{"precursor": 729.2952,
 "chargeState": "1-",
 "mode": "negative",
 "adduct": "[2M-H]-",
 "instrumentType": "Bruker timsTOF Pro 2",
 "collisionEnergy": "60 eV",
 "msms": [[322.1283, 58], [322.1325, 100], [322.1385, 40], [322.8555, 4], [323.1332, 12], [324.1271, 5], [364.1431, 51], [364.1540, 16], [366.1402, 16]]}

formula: C18H24ClN3O3
smiles: CC(=O)N(C)CC(=O)Nc1ccc(Cl)c(C(=O)NC2CCCCC2)c1
name: 2-chloro-N-cyclohexyl-5-[2-(N-methylacetamido)acetamido]benzamide
